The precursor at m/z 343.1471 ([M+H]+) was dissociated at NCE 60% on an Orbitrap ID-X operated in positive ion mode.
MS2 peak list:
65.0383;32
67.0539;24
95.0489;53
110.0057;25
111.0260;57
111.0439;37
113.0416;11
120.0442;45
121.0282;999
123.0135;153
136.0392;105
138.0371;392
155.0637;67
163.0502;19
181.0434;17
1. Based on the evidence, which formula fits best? C19H22N2O2S
2. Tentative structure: CCc1ccc(C=NNC(=O)c2ccc(OC3CCCC3)cc2)s1
